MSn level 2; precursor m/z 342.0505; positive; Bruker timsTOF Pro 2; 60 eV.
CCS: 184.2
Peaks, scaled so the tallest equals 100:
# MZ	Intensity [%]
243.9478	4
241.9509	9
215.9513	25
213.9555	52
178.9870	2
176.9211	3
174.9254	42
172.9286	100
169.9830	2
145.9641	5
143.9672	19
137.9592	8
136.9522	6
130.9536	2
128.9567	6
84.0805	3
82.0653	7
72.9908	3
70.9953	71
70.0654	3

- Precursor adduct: [M+H]+
- How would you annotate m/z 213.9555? C8H5ClNS2+
- The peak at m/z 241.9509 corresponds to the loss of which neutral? C5H12N2
- Are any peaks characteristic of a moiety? 84.0805 = tetrahydropyridinium (piperidine type)
- Molecular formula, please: C14H16ClN3OS2
- double_bond_equivalents: 8
- Proposed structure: Clc1ccc(-c2nc(C)c(C(=O)N3CCCC(N)C3)s2)s1
